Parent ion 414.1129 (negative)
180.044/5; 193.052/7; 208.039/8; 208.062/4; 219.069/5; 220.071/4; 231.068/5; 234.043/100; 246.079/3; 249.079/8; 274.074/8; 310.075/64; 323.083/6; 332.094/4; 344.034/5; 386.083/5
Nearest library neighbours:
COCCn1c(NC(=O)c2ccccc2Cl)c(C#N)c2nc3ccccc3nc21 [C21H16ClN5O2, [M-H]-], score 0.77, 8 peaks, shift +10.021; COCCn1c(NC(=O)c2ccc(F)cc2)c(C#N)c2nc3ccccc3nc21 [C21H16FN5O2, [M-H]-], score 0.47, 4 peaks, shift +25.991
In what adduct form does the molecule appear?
[M-H]-
Candidate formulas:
C23H18ClN5O (+0.5 ppm), C16H25F3NO4PS (+1.9 ppm), C14H27Cl2N5O3S (-2.4 ppm), C15H21F4N3O4S (+3.1 ppm); 184 CHNOPSFCl formulas within 10 ppm
Neutral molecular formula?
C23H18ClN5O
Peak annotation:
386.083 C21H13ClN5O-; 344.034 C18H7ClN5O-; 231.068 C14H7N4-; 208.062 C11H6N5-; 193.052 C11H5N4-
What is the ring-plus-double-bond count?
17
Canonical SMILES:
N#Cc1c(NC(=O)c2ccccc2Cl)n(CC2CCC2)c2nc3ccccc3nc12
Which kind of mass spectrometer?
Bruker timsTOF Pro 2
Which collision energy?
60 eV
CCS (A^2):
201.6
